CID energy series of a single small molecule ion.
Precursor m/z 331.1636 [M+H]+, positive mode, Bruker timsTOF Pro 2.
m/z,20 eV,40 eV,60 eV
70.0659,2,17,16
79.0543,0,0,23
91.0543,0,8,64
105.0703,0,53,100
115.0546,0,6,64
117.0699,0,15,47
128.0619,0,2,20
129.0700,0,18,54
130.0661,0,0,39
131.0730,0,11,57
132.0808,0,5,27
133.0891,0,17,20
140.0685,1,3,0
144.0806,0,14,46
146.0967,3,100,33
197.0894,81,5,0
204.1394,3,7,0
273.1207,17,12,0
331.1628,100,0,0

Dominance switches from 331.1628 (C16H22F3N2O2+) to 105.0703 (C8H9+) across the collision energy range.
1. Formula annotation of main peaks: 273.1207 C13H16F3N2O+; 197.0894 C7H12F3N2O+; 146.0967 C10H12N+; 144.0806 C10H10N+; 133.0891 C9H11N+; 132.0808 C9H10N+; 131.0730 C9H9N+; 129.0700 C10H9+
2. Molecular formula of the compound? C16H21F3N2O2
3. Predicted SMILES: CC1COC(c2ccccc2)C(C)N1CC(=O)NCC(F)(F)F
